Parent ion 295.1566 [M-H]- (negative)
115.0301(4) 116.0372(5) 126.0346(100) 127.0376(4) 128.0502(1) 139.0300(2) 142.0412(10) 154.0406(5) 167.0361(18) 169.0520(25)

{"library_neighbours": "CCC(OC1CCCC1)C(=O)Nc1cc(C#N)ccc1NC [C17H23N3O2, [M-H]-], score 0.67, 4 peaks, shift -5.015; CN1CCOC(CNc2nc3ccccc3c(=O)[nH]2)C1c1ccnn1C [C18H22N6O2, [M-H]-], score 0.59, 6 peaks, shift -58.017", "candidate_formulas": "C9H22ClFN8 (-0.4 ppm), C17H20N4O (+0.6 ppm), C12H20F4N4 (+5.0 ppm), C17H25FOS (+9.7 ppm); 20 CHNOPSFCl formulas within 10 ppm", "formula": "C17H20N4O", "smiles": "N#Cc1nnc2ccccc2c1NCC1(O)CCCCCC1", "instrument": "Bruker timsTOF Pro 2", "collision_energy": "60 eV", "ccs": "174.1"}
